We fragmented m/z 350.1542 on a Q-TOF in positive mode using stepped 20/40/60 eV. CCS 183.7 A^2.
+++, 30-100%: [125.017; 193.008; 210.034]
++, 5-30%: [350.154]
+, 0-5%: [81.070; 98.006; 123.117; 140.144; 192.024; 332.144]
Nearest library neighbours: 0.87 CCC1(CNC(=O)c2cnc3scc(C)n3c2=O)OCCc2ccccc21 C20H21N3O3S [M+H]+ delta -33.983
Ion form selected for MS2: [M+H]+
Candidate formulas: C12H26F3N3OS2 (0.0 ppm), C17H23N3O3S (+2.6 ppm), C13H27F3NO2PS (+4.9 ppm), C12H24ClN7OS (+5.1 ppm), C13H25ClN5O2P (+10.0 ppm); 61 CHNOPSFCl formulas within 10 ppm
So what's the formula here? C17H23N3O3S
Which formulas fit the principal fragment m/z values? 332.144 C17H22N3O2S+, 193.008 C8H5N2O2S+, 125.017 C5H5N2S+
Mass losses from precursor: H2O (water) to 332.144
RDBE: 8
Structure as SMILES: Cc1cn2c(=O)c(C(=O)NC(C)(CO)C3CCCCC3)cnc2s1
Name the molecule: N-(2-cyclohexyl-1-hydroxypropan-2-yl)-2-methyl-5-oxo-5H-[1,3]thiazolo[3,2-a]pyrimidine-6-carboxamide
